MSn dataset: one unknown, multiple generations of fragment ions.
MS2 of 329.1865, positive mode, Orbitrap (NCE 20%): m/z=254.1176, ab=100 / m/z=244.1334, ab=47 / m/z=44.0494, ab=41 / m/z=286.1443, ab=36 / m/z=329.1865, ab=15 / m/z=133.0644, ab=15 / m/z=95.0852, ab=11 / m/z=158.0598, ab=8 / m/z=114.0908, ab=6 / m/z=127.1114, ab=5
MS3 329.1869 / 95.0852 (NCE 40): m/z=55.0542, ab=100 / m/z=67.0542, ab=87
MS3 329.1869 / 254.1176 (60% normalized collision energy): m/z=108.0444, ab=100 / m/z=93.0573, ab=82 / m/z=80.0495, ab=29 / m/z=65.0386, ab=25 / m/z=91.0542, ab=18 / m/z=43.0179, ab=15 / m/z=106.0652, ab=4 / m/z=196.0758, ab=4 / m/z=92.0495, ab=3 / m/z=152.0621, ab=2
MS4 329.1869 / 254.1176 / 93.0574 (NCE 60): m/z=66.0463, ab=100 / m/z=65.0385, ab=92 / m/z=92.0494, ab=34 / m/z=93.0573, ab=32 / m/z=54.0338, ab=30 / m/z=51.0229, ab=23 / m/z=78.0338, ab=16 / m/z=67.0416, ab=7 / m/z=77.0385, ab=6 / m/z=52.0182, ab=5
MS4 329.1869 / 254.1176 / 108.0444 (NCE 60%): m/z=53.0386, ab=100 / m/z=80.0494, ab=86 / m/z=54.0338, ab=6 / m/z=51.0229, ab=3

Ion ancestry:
C19H25N2O3+, minus C12H14N2O3 gives C7H11+
C19H25N2O3+, minus C3H9NO gives C16H16NO2+, minus C10H9O2 gives C6H7N+
C19H25N2O3+, minus C3H9NO gives C16H16NO2+, minus C10H10O gives C6H6NO+
Fragmented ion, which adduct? [M+H]+. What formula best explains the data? C19H24N2O3. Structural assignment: O(C)CCc1ccc(Oc2ccc(NC(=O)CC(C)N)cc2)cc1.
